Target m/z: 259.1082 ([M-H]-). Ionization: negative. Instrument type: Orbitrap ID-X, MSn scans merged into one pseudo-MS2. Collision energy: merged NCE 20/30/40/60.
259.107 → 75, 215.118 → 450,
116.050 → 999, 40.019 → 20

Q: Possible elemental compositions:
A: C14H16N2O3 (-2.4 ppm), C6H18ClFN6O2 (-3.5 ppm), C14H19ClF2 (+4.4 ppm); 10 CHNOPSFCl formulas within 5 ppm
Q: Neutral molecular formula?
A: C14H16N2O3
Q: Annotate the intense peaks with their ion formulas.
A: 215.118 C13H15N2O-, 116.050 C8H6N-
Q: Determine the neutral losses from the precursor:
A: CO2 (carbon dioxide) to 215.118
Q: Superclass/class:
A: Carboxylic acids and derivatives / Amino acids, peptides, and analogues
Q: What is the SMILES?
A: CCCC(NC(=O)c1cc2ccccc2[nH]1)C(=O)O
